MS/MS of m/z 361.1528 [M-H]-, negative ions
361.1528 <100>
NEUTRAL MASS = 362.1604
CANDIDATE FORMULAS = C11H28Cl2N6O3 (+0.2 ppm), C18H18N8O (-0.8 ppm), C10H22N10O3S (+1.0 ppm), C15H19FN8O2 (-3.9 ppm); 36 CHNOPSFCl formulas within 5 ppm
FORMULA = C18H18N8O
PRECURSOR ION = C18H17N8O-
INSTRUMENT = Orbitrap ID-X
COLLISION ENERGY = 20% (normalized)
